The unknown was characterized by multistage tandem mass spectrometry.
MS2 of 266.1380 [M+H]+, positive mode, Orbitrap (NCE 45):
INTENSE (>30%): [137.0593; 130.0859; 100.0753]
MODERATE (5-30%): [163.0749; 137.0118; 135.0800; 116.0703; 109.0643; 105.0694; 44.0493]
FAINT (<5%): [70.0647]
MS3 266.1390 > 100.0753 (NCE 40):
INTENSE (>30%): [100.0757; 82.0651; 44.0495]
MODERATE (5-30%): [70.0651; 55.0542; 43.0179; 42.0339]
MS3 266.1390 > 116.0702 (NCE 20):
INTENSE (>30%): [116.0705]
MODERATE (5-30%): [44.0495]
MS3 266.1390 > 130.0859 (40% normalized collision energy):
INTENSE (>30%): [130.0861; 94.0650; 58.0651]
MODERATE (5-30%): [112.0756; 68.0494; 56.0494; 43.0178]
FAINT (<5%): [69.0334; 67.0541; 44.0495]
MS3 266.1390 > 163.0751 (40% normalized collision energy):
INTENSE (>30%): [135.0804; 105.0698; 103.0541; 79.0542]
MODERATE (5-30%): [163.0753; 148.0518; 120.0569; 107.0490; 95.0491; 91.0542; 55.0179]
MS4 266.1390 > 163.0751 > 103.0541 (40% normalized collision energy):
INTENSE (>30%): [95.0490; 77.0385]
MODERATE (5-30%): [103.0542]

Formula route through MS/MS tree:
C14H20NO4+ -(C9H10O3)-> C5H10NO+
C14H20NO4+ -(C9H10O2)-> C5H10NO2+
C14H20NO4+ -(C8H8O2)-> C6H12NO2+
C14H20NO4+ -(C4H9NO2)-> C10H11O2+ -(C2H4O2)-> C8H7+
Question: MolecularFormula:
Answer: C14H19NO4
Question: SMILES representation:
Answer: COc1ccc2c(c1)CC(CN1CC(O)C(O)C1)O2
